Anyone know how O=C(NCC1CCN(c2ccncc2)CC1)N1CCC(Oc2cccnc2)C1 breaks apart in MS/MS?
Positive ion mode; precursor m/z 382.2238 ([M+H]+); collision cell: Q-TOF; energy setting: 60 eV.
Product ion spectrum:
(218.1292,100) <C12H16N3O+>
(108.0682,5) <C6H8N2+>
(120.0697,5) <C7H8N2+>
(107.0617,5) <C6H7N2+>
(161.1081,5) <C10H13N2+>
(175.1237,5) <C11H15N2+>
(133.0764,4) <C8H9N2+>
CCS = 185.5
